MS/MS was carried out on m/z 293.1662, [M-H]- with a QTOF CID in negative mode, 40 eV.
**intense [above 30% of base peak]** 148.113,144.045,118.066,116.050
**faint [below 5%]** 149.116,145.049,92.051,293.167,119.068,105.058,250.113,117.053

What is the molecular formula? C19H22N2O. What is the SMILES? CCCCc1ccc(NC(=O)C2CC2c2cccnc2)cc1. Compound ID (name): N-(4-butylphenyl)-2-(pyridin-3-yl)cyclopropane-1-carboxamide.
